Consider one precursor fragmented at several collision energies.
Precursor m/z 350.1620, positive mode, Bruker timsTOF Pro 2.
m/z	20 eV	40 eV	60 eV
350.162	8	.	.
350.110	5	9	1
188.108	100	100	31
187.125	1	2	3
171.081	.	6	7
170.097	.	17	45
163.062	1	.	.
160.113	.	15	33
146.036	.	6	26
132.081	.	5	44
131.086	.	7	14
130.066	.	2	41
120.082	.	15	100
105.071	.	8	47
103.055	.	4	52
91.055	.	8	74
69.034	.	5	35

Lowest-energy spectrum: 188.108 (C12H14NO+) on top. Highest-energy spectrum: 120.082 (C8H10N+) on top.
What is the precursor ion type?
[M+H]+
Major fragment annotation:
188.108 C12H14NO+, 170.097 C12H12N+, 160.113 C11H14N+, 146.036 C7H4N3O+, 132.081 C9H10N+, 131.086 C10H11+, 130.066 C9H8N+, 120.082 C8H10N+
What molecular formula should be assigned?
C19H19N5O2
Annotated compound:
N-[2-(2-oxopyrrolidin-1-yl)-1-phenylethyl]-1H-1,2,3-benzotriazole-7-carboxamide
Annotated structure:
O=C(NC(CN1CCCC1=O)c1ccccc1)c1cccc2nn[nH]c12
